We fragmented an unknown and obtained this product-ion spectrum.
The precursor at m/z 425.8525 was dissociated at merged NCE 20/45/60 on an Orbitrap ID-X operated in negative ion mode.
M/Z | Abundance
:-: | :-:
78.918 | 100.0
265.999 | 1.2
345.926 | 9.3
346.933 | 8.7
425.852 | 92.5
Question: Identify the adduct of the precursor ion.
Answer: [M-H]-
Question: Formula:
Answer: C15H8Br2ClNO2
Question: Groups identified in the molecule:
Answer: lactam; phenol; benzene ring; aryl chloride; aryl bromide
Question: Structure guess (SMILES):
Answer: O=C1Nc2ccc(Cl)cc2C1=Cc1cc(Br)c(O)c(Br)c1
